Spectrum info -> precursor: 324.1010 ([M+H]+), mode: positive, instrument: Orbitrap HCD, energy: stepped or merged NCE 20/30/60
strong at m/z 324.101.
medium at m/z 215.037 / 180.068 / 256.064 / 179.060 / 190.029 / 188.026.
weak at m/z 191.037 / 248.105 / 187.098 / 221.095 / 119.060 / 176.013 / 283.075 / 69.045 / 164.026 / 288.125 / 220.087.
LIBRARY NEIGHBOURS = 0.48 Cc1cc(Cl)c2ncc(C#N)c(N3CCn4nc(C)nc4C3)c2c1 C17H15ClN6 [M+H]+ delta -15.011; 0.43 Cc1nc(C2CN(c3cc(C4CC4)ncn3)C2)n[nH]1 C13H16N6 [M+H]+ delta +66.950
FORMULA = C17H14ClN5
PRECURSOR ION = C17H15ClN5+
NAME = 3-(4-chlorophenyl)-7-(1H-imidazol-1-yl)-2,5-dimethylpyrazolo[1,5-a]pyrimidine
SMILES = Cc1cc(-n2ccnc2)n2nc(C)c(-c3ccc(Cl)cc3)c2n1
